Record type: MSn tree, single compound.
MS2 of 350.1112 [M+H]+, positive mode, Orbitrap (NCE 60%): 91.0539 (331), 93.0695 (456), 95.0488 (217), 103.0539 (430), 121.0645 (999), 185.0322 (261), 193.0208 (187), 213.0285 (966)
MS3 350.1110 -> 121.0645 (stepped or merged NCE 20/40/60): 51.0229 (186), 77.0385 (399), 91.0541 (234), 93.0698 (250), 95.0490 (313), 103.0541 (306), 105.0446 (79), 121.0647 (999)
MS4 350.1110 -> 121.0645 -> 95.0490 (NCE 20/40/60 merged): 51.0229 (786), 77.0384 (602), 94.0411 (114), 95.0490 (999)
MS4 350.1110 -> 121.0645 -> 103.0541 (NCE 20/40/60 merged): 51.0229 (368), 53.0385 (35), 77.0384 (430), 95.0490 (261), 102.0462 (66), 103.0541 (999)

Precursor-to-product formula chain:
C17H15F3N3O2+ -(C9H6F3N3O)-> C8H9O+ -(C2H2)-> C6H7O+
C17H15F3N3O2+ -(C9H6F3N3O)-> C8H9O+ -(H2O)-> C8H7+
{"formula": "C17H14F3N3O2", "smiles": "O=C(NCCc1ccc(O)cc1)c1ccc2nc(C(F)(F)F)[nH]c2c1"}
